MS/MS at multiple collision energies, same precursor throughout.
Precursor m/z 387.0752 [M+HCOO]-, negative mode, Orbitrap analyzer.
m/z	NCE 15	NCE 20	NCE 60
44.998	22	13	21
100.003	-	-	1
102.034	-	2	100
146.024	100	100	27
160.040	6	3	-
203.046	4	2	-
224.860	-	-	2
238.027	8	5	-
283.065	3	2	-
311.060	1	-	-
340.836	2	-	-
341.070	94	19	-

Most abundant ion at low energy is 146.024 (C8H4NO2-); at high energy it is 102.034 (C7H4N-).
Fragments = 341.070 C18H14ClN2O3-, 146.024 C8H4NO2-, 102.034 C7H4N-, 44.998 CHO2-
Formula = C18H15ClN2O3
Smiles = N#Cc1ccc(C(=O)OCC(=O)NCCc2ccc(Cl)cc2)cc1
Name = {[2-(4-chlorophenyl)ethyl]carbamoyl}methyl 4-cyanobenzoate
